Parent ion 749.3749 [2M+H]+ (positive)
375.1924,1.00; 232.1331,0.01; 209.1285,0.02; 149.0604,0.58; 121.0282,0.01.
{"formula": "C20H26N2O5", "fragments": "375.1924 C20H27N2O5+; 149.0604 C9H9O2+", "rdbe": "9", "smiles": "CCOc1ccc(C(=O)N2CCC(NC(=O)C3(C(=O)O)CCC3)CC2)cc1", "instrument": "Bruker timsTOF Pro 2", "collision_energy": "40 eV", "ccs": "275.7"}
